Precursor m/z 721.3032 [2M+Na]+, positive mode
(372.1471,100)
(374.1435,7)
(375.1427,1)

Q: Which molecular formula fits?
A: C16H23N5O2S
Q: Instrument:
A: Bruker timsTOF Pro 2
Q: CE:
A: stepped 20/40/60 eV
Q: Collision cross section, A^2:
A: 273.0
